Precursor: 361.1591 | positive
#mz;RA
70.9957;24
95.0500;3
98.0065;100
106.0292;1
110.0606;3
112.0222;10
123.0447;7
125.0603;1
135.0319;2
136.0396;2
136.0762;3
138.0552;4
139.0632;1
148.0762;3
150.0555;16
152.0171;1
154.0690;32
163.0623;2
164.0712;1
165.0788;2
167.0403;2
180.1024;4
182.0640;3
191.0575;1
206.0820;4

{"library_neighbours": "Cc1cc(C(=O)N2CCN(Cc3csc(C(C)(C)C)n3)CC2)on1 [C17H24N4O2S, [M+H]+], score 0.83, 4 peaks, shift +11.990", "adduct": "[M+H]+", "formula": "C19H24N2O3S", "fragments": "206.0820 C11H12NO3+, 182.0640 C9H12NOS+, 180.1024 C10H14NO2+, 154.0690 C8H12NS+, 150.0555 C8H8NO2+, 138.0552 C7H8NO2+, 123.0447 C7H7O2+, 98.0065 C4H4NS+", "smiles": "COc1ccc2c(c1)N(C(=O)Cc1csc(C(C)(C)C)n1)CC(C)O2", "instrument": "Bruker timsTOF Pro 2", "collision_energy": "60 eV", "ccs": "191.6"}
